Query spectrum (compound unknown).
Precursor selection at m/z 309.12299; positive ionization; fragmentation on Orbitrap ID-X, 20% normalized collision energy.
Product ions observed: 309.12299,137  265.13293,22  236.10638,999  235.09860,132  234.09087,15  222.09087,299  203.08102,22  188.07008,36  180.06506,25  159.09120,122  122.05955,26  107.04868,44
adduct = [M+H]+
formula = C18H16N2O3
smiles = c1cc(O)ccc1C1NC(C(=O)O)Cc2c1[nH]c1ccccc21
name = 1-(4-hydroxyphenyl)-2,3,4,9-tetrahydro-1H-beta-carboline-3-carboxylic acid
